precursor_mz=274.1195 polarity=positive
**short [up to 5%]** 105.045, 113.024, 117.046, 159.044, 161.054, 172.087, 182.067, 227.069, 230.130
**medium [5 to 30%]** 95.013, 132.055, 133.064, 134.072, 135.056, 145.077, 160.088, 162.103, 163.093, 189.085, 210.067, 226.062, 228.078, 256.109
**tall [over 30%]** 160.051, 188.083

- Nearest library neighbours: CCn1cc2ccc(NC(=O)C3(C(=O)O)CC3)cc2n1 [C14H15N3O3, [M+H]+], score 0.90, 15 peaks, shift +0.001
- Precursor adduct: [M+H]+
- Formula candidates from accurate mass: C14H15N3O3 (+3.2 ppm), C13H20ClNO3 (-3.5 ppm), C9H21FNO5P (-7.0 ppm), C8H16N7O2P (+7.0 ppm); 24 CHNOPSFCl formulas within 10 ppm
- Which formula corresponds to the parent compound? C14H15N3O3
- Can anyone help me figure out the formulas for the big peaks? 228.078 C12H10N3O2+; 210.067 C12H8N3O+; 188.083 C10H10N3O+; 162.103 C9H12N3+; 160.051 C8H6N3O+; 134.072 C7H8N3+; 132.055 C7H6N3+; 95.013 C5H3O2+
- Any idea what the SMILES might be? CCn1ncc2ccc(NC(=O)C3(C(=O)O)CC3)cc21
- Identify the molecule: 1-[(1-ethyl-1H-indazol-6-yl)carbamoyl]cyclopropane-1-carboxylic acid
- Which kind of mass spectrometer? Bruker timsTOF Pro 2
- Collision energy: 40 eV
